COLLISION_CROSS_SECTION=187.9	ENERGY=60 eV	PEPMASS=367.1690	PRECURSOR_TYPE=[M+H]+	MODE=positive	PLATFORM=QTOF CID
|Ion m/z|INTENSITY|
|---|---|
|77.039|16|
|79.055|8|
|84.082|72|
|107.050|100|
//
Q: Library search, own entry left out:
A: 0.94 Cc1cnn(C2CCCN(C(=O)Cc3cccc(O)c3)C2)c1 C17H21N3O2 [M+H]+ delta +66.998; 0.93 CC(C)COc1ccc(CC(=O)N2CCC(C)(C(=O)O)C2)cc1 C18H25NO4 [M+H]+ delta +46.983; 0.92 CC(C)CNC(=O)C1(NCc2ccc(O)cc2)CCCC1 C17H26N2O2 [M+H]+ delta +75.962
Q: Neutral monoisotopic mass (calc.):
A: 366.1613
Q: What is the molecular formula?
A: C18H26N2O4S
Q: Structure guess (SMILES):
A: O=C(Cc1cccc(O)c1)N1CCCC(S(=O)(=O)NC2CCCC2)C1
